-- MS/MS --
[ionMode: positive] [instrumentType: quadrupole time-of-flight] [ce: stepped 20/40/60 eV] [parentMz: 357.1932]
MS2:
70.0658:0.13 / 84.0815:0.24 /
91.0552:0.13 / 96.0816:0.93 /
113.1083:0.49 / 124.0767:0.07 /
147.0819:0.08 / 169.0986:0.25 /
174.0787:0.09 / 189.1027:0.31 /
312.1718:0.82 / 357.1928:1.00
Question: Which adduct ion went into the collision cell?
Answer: [M+H]+
Question: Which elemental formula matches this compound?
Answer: C19H24N4O3
Question: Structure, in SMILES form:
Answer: COc1cccc(C2(c3noc(CN4CCCCC(N)C4=O)n3)CC2)c1
Question: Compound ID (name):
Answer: 3-amino-1-({3-[1-(3-methoxyphenyl)cyclopropyl]-1,2,4-oxadiazol-5-yl}methyl)azepan-2-one
